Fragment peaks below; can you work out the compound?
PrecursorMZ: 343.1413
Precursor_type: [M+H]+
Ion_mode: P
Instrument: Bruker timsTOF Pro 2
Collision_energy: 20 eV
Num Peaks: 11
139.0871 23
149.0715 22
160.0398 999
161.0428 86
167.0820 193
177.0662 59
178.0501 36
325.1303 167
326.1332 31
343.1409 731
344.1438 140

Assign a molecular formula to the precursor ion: C17H19N4O4+. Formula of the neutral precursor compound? C17H18N4O4. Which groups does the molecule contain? amide; benzene ring; pyrazole. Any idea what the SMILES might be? Cc1nc2c(C(=O)NC3COCC3Oc3cnn(C)c3)cccc2o1. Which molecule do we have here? 2-methyl-N-[(3S,4S)-4-[(1-methyl-1H-pyrazol-4-yl)oxy]oxolan-3-yl]-1,3-benzoxazole-4-carboxamide.
